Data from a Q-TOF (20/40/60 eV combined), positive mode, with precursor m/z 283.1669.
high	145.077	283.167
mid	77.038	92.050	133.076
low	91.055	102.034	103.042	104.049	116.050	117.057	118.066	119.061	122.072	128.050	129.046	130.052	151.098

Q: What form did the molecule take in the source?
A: [M+H]+
Q: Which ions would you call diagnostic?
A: 77.038 = phenyl
Q: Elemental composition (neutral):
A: C15H18N6
Q: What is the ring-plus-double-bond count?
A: 10
Q: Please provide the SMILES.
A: Cn1c(CNC2CCc3ncnn3C2)nc2ccccc21
Q: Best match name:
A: N-[(1-methyl-1H-1,3-benzodiazol-2-yl)methyl]-5H,6H,7H,8H-[1,2,4]triazolo[1,5-a]pyridin-6-amine
